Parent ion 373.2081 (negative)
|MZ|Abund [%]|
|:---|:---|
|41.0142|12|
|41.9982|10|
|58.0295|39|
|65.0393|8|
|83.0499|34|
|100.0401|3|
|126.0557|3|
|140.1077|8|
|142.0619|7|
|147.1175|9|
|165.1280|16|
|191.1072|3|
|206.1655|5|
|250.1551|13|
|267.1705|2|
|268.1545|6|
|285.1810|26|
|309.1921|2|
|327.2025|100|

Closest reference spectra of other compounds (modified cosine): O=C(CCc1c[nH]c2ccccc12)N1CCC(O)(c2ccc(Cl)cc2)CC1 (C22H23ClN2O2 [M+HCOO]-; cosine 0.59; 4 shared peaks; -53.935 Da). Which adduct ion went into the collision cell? [M+HCOO]-. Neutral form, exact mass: 328.2111. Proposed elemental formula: C15H28N4O4. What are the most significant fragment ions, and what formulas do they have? 327.2025 C15H27N4O4-; 83.0499 C5H7O-; 58.0295 C2H4NO-. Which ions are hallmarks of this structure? 41.9982 = cyanate. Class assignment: Carboxylic acids and derivatives / Amino acids, peptides, and analogues. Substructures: carboxylic acid, amide, alcohol, guanidine. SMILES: CCC(CC)C(NC(C)=O)C1C(N=C(N)N)CC(C(=O)O)C1O. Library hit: Peramivir. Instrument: Orbitrap ID-X, MSn scans merged into one pseudo-MS2. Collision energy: merged NCE 15/20/40/60.
